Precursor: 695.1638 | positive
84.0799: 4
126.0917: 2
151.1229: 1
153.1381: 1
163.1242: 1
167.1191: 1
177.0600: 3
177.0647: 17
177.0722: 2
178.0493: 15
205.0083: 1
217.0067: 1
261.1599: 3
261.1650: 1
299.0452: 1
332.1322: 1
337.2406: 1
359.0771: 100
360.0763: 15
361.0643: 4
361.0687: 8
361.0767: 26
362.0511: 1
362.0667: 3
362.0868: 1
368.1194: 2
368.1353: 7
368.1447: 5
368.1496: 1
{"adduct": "[2M+Na]+", "formula": "C16H17ClN2O4", "fragments": "177.0647 C9H9N2O2+; 84.0799 C5H10N+", "smiles": "c1(C(CC(=O)O)NC(=O)c2ncoc2C(C)C)ccccc1Cl", "instrument": "Bruker timsTOF Pro 2", "collision_energy": "60 eV", "ccs": "256.6"}
